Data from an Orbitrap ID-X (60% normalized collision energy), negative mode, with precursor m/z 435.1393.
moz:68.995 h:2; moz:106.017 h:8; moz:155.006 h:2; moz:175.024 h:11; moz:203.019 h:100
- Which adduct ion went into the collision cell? [M-H]-
- Which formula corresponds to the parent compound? C19H19F3N6O3
- Equivalents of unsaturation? 12
- Structure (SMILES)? COc1ccccc1NC(=O)N1CCC(COc2ccc3nnc(C(F)(F)F)n3n2)C1
